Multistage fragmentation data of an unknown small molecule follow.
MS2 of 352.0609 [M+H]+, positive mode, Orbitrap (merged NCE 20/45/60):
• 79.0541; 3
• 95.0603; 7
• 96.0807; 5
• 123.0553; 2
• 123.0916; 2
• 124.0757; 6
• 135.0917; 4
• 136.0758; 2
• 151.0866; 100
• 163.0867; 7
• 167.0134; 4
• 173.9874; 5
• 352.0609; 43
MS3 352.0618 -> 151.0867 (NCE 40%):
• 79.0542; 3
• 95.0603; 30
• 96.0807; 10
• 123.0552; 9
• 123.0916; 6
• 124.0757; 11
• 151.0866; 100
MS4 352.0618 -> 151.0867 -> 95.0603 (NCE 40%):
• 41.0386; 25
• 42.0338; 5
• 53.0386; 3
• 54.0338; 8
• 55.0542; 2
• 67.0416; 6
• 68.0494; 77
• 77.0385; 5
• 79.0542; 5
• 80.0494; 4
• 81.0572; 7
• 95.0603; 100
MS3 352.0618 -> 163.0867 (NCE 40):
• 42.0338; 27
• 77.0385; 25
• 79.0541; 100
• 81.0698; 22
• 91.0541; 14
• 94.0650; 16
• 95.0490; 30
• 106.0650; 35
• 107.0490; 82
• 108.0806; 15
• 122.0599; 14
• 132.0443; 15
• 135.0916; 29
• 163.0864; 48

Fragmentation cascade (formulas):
C16H16Cl2N3O2+ -(C8H5Cl2NO)-> C8H11N2O+ -(C3H4O)-> C5H7N2+
C16H16Cl2N3O2+ -(C7H5Cl2NO)-> C9H11N2O+
- Molecular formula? C16H15Cl2N3O2
- State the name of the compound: N-(3,4-dichlorophenyl)-2-(4-oxo-3,4,5,6,7,8-hexahydroquinazolin-3-yl)acetamide
- Putative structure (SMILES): O=C(Cn1cnc2c(c1=O)CCCC2)Nc1ccc(Cl)c(Cl)c1
